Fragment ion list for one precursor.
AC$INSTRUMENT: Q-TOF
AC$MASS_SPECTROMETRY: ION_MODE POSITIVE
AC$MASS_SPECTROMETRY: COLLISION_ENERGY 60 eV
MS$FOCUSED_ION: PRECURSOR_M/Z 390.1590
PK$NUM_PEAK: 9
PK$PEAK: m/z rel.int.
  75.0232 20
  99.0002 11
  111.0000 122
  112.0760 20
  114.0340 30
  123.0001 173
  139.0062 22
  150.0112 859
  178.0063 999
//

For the [M+H]+ case the neutral comes to 390.1590 - 1.0073 = 389.1517 Da.
formula_candidates=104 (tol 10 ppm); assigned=C20H24ClN3O3; error=+2.8 ppm; rdbe=10
Fragments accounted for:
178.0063 C9H5ClNO+, loss of C11H20N2O2
150.0112 C8H5ClN+, loss of C12H20N2O3
111.0000 C6H4Cl+, loss of C14H21N3O3
Substructures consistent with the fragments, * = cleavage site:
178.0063 *c1onc(-c2ccccc2Cl)c1*
111.0000 *c1ccccc1Cl
Assigned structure CCCNC(=O)C1CCN(C(=O)c2c(-c3ccccc3Cl)noc2C)CC1; molecular formula C20H24ClN3O3.
